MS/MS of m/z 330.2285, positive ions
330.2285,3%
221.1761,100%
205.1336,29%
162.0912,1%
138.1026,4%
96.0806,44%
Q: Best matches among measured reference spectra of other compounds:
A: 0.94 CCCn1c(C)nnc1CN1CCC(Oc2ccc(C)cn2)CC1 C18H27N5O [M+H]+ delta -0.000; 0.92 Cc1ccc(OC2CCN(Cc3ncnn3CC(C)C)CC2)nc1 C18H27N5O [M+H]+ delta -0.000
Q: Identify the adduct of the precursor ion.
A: [M+H]+
Q: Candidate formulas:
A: C18H35NS2 (+0.4 ppm), C18H27N5O (-1.0 ppm), C17H31NO5 (+3.0 ppm); 6 CHNOPSFCl formulas within 5 ppm
Q: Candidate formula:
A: C18H27N5O
Q: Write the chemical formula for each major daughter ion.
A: 221.1761 C12H21N4+; 205.1336 C12H17N2O+; 96.0806 C6H10N+
Q: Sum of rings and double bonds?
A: 8
Q: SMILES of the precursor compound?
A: Cc1cccnc1OC1CCN(Cc2nnc(C(C)C)n2C)CC1
Q: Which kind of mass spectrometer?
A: Orbitrap ID-X
Q: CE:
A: NCE 20
